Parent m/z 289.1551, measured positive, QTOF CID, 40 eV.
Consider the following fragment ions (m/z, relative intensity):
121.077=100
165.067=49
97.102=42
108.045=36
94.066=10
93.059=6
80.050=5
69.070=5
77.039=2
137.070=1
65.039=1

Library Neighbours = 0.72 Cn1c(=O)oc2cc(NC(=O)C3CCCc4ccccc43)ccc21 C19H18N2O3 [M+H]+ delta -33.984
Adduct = [M+H]+
Formula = C16H20N2O3
Rdbe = 8
Smiles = Cn1c(=O)oc2cc(NC(=O)C3CCCCCC3)ccc21
